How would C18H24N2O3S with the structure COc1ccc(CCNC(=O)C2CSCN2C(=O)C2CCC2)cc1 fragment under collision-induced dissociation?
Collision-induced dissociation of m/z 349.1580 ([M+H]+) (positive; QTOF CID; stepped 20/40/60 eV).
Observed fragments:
83.0492,39(C5H7O+) 88.0216,39(C3H6NS+) 105.0699,6(C8H9+) 135.0809,36(C9H11O+) 164.1078,7(C10H14NO+) 170.0641,100(C8H12NOS+) 172.0603,6 198.0593,94(C9H12NO2S+) 200.0564,6 267.1167,21(C13H19N2O2S+)
Ion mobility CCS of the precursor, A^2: 177.7
